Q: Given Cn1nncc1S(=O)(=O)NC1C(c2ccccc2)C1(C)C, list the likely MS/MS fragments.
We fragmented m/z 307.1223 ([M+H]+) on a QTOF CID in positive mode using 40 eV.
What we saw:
strong (>30%): 163.029
medium (5-30%): 91.055 [C7H7+] 105.071 [C8H9+] 117.071 [C9H9+] 130.078 [C10H10+] 145.102 [C11H13+]
weak (<5%): 84.056 [C3H6N3+] 115.055 [C9H7+] 128.063 [C10H8+] 129.070 [C10H9+] 143.086 [C11H11+]
Ion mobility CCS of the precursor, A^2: 170.0
